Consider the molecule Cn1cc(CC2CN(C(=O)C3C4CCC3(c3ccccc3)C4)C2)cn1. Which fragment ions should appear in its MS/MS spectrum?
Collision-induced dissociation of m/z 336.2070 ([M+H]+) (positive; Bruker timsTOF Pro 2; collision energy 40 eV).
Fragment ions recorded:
major (above 30% of base peak): 129.0700; 135.0919; 143.0857; 91.0547; 128.0624; 105.0703; 95.0614; 141.0703; 142.0775; 157.1014. moderate (5-30%): 152.1186; 121.0766; 115.0546; 167.0857; 94.0657; 133.0764.
Collision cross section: 177.5
